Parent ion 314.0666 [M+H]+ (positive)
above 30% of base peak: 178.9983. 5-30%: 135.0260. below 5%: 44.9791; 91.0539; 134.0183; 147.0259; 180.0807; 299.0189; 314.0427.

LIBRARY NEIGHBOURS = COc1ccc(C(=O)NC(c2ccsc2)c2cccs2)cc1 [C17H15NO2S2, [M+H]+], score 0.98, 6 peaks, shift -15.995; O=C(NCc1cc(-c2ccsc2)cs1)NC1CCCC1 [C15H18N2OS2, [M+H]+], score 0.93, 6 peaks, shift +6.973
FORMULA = C17H15NOS2
FRAGMENTS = 178.9983 C9H7S2+
SMILES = Cc1ccccc1C(=O)NC(c1ccsc1)c1cccs1
INSTRUMENT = Orbitrap ID-X
COLLISION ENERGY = NCE 45%
